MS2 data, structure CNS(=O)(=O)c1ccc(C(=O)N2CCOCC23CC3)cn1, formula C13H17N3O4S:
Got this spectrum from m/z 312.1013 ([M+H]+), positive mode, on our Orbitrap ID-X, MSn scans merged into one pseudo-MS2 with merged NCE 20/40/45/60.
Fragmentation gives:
55.0178 ... 14 "C3H3O+"
80.0493 ... 14 "C5H6N+"
85.0519 ... 12 "C4H7NO+"
91.0539 ... 5
96.0441 ... 6 "C5H6NO+"
98.0599 ... 18 "C5H8NO+"
104.0492 ... 6 "C7H6N+"
112.0755 ... 34 "C6H10NO+"
118.0648 ... 5
135.0551 ... 27 "C7H7N2O+"
140.0704 ... 36 "C7H10NO2+"
146.0597 ... 7
189.1022 ... 17 "C11H13N2O+"
217.0967 ... 5 "C12H13N2O2+"
235.1079 ... 5
312.1013 ... 100 "C13H18N3O4S+"
